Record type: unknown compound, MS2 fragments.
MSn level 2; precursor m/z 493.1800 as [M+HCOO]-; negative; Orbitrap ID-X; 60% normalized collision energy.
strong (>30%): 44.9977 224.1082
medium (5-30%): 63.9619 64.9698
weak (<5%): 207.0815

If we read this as [M+HCOO]-, the neutral should be 493.1800 - 44.9982 = 448.1818 Da.
Formula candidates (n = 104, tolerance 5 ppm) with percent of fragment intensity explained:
C24H30F2N2S2 -0.1 ppm, 100%
C26H28N2O3S -0.6 ppm, 100%
C13H31Cl2FN10S +0.7 ppm, 100%
C21H29ClN6OS +1.3 ppm, 100%
C20H29N6O2PS +1.7 ppm, 100%
C26H28N2O3S and C24H30F2N2S2 explain the fragments about equally well. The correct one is C26H28N2O3S (-0.6 ppm, RDBE 14).
MS2 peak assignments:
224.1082 C15H14NO-, loss of C12H15NO4S
207.0815 C15H11O-, loss of C12H18N2O4S
64.9698 HO2S-, loss of C27H28N2O3
63.9619 O2S-, loss of C27H29N2O3
Here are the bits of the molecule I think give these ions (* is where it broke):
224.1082 *NC(=O)CC(c1ccccc1)c1ccccc1
207.0815 *C(=O)CC(c1ccccc1)c1ccccc1
The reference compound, O=C(CC(c1ccccc1)c1ccccc1)NCCS(=O)(=O)N1CCc2ccccc2C1, has the formula C26H28N2O3S.
